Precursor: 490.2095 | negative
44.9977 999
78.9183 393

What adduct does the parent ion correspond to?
[M+HCOO]-
Best-fit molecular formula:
C25H27N5O3
Q: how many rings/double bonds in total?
15
Annotated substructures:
amide, benzene ring, pyrazole, pyrimidine
Give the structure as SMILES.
CCOc1ccc(CC(=O)NCCn2ncc3c(=O)n(Cc4ccccc4C)cnc32)cc1
Instrument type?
Orbitrap ID-X
CE:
15% (normalized)
